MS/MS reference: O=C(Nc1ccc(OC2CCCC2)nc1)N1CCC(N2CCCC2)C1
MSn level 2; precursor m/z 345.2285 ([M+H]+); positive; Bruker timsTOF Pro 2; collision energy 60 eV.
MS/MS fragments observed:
M/Z | norm. int. | label
:--- | :--- | :---
137.0349 | 1.00 | C6H5N2O2+
119.0245 | 0.84 | C6H3N2O+
139.0871 | 0.83 | C7H11N2O+
113.1079 | 0.58 | C6H13N2+
84.0812 | 0.36 | C5H10N+
96.0812 | 0.35 | C6H10N+
70.0658 | 0.35 | C4H8N+
124.1125 | 0.29 | C8H14N+
CCS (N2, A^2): 195.7
